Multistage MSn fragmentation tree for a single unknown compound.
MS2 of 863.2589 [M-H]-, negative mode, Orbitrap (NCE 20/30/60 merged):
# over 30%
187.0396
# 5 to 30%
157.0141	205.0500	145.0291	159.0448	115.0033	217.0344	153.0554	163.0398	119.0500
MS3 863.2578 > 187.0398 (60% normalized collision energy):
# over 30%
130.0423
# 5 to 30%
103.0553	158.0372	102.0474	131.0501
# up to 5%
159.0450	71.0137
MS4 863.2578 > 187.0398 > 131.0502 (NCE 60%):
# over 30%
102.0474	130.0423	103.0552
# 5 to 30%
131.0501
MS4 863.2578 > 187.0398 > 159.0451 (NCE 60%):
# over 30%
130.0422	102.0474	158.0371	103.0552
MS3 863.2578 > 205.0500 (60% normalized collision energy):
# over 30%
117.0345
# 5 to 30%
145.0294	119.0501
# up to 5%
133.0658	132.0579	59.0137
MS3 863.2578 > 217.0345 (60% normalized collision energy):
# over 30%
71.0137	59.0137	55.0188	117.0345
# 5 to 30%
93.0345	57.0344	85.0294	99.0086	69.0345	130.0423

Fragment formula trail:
C40H47O21- -(C29H40O18)-> C11H7O3- -(C2O2)-> C9H7O-
C40H47O21- -(C29H40O18)-> C11H7O3- -(CO)-> C10H7O2-
C40H47O21- -(C29H38O17)-> C11H9O4-
{"formula": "C40H48O21", "class": "Organic acids and derivatives > Carboxylic acids and derivatives > Pentacarboxylic acids and derivatives", "smiles": "CC(C)CC1(C(=O)OCc2ccc(OC3OC(CO)C(O)C(O)C3O)cc2)CC(=O)OC(C(=O)O)CC(=O)OCC2OC(O1)C(OC(=O)C=Cc1ccc(O)cc1)C(O)C2O"}
